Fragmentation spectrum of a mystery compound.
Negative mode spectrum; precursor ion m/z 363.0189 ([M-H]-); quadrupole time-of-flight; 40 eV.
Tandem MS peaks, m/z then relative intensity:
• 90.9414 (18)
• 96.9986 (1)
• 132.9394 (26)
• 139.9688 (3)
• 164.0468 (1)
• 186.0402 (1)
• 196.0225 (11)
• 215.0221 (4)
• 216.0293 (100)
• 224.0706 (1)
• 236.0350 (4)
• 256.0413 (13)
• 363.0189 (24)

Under [M-H]-, neutral M equals 363.0189 + 1.0073 = 364.0262 Da.
Of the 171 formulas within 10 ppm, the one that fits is C14H12ClF3N2O2S (+0.5 ppm, RDBE 8).
Assign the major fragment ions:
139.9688 C4N2O2S-, loss of C10H11ClF3
132.9394 C3ClNOS-, loss of C11H11F3NO
Substructure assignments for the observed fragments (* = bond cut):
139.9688 *NC(=O)c1snc(O)c1*
132.9394 *c1snc(O)c1Cl
Answer: 4-chloro-3-hydroxy-N-(4,4,4-trifluoro-3-phenylbutyl)-1,2-thiazole-5-carboxamide; C14H12ClF3N2O2S; O=C(NCCC(c1ccccc1)C(F)(F)F)c1snc(O)c1Cl
